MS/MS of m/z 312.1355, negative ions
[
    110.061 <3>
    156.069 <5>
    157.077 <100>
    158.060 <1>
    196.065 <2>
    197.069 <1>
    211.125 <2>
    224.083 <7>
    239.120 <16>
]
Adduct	[M-H]-
Formula	C17H19N3O3
Fragments	239.120 C15H15N2O-; 224.083 C13H10N3O-; 157.077 C10H9N2-; 156.069 C7H10NO3-; 110.061 C6H8NO-
Groups	carboxylic acid, amide, benzene ring, pyrrolidine, pyrazole
Smiles	Cc1cc(C(=O)N2CCCC2(C)C(=O)O)ccc1-n1cccn1
Instrument	Bruker timsTOF Pro 2
Collision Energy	40 eV
Ccs	177.3
